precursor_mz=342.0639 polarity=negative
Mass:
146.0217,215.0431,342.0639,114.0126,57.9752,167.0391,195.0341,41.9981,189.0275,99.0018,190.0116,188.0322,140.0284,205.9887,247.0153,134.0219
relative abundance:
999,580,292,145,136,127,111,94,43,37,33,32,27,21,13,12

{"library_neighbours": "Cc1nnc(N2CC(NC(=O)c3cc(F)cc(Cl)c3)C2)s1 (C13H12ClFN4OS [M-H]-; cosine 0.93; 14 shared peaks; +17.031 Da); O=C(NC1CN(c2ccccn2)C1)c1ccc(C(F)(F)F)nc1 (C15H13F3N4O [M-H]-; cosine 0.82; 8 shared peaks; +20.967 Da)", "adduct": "[M-H]-", "formula": "C13H12F3N5OS", "precursor_ion": "C13H11F3N5OS-", "groups": "amide; pyridine; trifluoromethyl", "smiles": "Cc1nnc(N2CC(NC(=O)c3ccc(C(F)(F)F)nc3)C2)s1", "instrument": "Orbitrap ID-X", "collision_energy": "NCE 30%"}
